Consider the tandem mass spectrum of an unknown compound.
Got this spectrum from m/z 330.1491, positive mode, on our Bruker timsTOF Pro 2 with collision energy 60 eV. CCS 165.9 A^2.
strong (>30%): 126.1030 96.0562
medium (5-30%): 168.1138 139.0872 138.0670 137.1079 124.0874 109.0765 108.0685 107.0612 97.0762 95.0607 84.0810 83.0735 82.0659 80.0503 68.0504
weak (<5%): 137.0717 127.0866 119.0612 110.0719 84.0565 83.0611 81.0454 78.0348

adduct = [M+H]+
formula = C14H23N3O4S
smiles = Cc1nc(C2CCCN(C(=O)C(C)S(=O)(=O)C(C)C)C2)no1
